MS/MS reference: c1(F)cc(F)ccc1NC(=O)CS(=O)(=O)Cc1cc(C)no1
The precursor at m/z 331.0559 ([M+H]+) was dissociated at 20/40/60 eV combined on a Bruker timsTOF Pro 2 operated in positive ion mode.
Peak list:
strong (>30%): 202.0176 [C7H8NO4S+] 96.0449 [C5H6NO+]
medium (5-30%): 331.0571 [C13H13F2N2O4S+] 313.0453 [C13H11F2N2O3S+] 130.0471 [C6H6F2N+] 128.0315 [C6H4F2N+] 110.0403 [C6H5FN+] 97.0530 [C5H7NO+]
weak (<5%): 175.9968 160.0064 [C5H6NO3S+] 156.0261 [C7H4F2NO+] 138.0551 127.0352 122.0419 110.0609 82.0289 [C4H4NO+]
CCS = 170.8
